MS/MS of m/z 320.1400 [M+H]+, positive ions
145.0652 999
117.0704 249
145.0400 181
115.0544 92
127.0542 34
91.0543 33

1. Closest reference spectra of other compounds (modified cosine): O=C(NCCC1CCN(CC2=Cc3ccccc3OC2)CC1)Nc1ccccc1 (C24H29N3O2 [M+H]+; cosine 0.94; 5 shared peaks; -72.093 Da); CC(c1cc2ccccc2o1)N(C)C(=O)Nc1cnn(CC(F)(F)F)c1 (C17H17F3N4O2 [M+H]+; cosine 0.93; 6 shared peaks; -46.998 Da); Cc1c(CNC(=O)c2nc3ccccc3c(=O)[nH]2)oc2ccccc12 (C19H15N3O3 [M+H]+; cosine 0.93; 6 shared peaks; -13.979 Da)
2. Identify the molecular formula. C19H17N3O2
3. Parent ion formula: C19H18N3O2+
4. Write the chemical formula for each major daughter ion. 145.0652 C10H9O+; 145.0400 C8H5N2O+; 117.0704 C9H9+
5. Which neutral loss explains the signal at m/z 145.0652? C9H9N3O
6. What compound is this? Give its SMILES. CC(c1cc2ccccc2o1)N(C)C(=O)c1n[nH]c2ccccc12
7. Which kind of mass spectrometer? Bruker timsTOF Pro 2
8. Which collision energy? 40 eV
9. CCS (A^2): 254.1
